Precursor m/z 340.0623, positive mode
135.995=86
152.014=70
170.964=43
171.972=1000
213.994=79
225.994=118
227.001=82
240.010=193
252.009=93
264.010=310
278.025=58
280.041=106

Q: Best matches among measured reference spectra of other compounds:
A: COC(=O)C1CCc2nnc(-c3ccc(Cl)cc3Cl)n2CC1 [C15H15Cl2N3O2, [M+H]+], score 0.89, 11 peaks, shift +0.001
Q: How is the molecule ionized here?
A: [M+H]+
Q: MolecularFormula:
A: C15H15Cl2N3O2
Q: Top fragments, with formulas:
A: 280.041 C13H12Cl2N3+; 278.025 C13H10Cl2N3+; 264.010 C12H8Cl2N3+; 252.009 C11H8Cl2N3+; 240.010 C10H8Cl2N3+; 225.994 C9H6Cl2N3+; 213.994 C8H6Cl2N3+
Q: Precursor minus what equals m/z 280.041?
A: C2H4O2
Q: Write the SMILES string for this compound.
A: COC(=O)C1CCc2nnc(-c3cc(Cl)ccc3Cl)n2CC1
Q: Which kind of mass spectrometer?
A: Bruker timsTOF Pro 2
Q: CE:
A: 60 eV
Q: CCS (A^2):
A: 175.3
